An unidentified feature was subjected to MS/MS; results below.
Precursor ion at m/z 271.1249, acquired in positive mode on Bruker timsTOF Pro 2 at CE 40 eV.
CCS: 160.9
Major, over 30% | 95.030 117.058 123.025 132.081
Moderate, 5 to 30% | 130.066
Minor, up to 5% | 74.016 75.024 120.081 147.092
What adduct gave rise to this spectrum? [M+H]+
Q: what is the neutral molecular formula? C16H15FN2O
Write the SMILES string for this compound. O=C(c1cccc(F)c1)N1CCCC1c1ccccn1
